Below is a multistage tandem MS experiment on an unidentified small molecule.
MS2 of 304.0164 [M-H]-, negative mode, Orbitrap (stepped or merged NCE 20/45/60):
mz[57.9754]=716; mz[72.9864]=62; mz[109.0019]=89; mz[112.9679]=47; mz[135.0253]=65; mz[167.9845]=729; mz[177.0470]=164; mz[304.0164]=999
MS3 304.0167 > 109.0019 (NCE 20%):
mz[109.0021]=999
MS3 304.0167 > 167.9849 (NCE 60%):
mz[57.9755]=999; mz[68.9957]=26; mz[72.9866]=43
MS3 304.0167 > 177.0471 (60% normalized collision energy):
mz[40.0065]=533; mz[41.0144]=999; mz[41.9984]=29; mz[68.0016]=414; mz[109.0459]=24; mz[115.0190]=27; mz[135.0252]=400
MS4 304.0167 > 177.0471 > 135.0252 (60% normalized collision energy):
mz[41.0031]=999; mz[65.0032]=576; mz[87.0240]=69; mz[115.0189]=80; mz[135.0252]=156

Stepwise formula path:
C11H6F4N3OS- -(C8H5FO)-> C3HF3N3S-
Formula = C11H7F4N3OS
Smiles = O=C(Cc1ccc(F)cc1)Nc1nnc(C(F)(F)F)s1
